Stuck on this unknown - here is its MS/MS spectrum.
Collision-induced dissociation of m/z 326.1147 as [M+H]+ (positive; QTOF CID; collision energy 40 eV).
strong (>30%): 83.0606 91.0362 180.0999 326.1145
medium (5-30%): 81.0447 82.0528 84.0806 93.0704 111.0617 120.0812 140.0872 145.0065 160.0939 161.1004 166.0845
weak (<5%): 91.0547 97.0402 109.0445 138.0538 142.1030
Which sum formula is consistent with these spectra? C12H18F3N3O2S. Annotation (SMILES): Cn1nccc1S(=O)(=O)N1CCC(C(F)(F)F)C(C)(C)C1.
